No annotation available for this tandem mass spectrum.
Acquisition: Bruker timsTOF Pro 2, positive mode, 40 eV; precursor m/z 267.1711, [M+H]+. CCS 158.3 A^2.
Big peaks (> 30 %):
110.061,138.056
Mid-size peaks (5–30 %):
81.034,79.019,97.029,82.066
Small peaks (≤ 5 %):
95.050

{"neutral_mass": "266.1630", "formula": "C14H22N2O3", "rdbe": "5", "groups": "amide, alcohol, tertiary amine, furan", "smiles": "C1CCC(N(C)Cc2ccc(C(=O)NC)o2)C(O)C1"}
